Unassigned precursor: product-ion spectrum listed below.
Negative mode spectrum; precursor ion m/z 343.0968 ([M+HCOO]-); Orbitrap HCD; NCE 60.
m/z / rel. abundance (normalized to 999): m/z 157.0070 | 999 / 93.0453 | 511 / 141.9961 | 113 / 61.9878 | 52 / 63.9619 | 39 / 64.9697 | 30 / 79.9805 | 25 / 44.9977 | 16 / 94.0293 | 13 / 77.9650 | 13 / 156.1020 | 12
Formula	C13H18N2O4S
Smiles	O=C(O)C1CCC(CNS(=O)(=O)c2cccnc2)CC1
